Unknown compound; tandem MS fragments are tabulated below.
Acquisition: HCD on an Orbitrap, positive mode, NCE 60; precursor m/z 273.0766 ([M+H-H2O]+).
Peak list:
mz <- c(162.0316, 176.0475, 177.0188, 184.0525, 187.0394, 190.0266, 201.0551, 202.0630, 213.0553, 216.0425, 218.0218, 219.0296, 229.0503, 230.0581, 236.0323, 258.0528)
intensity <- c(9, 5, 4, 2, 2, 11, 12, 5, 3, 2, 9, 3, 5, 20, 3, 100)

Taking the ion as [M+H-H2O]+, the neutral mass is 273.0766 + 17.0033 = 290.0799 Da.
5 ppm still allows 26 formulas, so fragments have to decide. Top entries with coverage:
C7H16ClFN4O5 +1.9 ppm, 74%
C15H14O6 +2.9 ppm, 99%
C13H16F2O3S +3.7 ppm, 97%
Scoring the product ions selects C15H14O6 (mass error +2.9 ppm, RDBE 9).
Annotated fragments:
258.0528 C14H10O5+, loss of a methyl radical (CH3)
230.0581 C13H10O4+, loss of C2H3O
229.0503 C13H9O4+, loss of C2H4O
218.0218 C11H6O5+, loss of C4H7
202.0630 C12H10O3+, loss of C3H3O2
201.0551 C12H9O3+, loss of C3H4O2
190.0266 C10H6O4+, loss of C5H7O
176.0475 C10H8O3+, loss of C5H5O2
162.0316 C9H6O3+, loss of C6H7O2
Matched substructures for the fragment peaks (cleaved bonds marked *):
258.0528 *c1cc(O)cc2cc3c(c(O)c12)C(=O)CC(C)(O)O3
230.0581 *CC(=O)c1c(*)cc2cc(O)cc(OC)c2c1O
229.0503 *CC(=O)c1c(*)cc2cc(O)cc(OC)c2c1O
Anyone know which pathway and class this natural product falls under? Polyketides > Naphthalenes > Naphthalenes and derivatives
Typical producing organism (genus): Aspergillus
Conclusion: O8-Demethylfonsecin B, C15H14O6, COc1cc(O)cc2cc3c(c(O)c12)C(=O)CC(C)(O)O3.
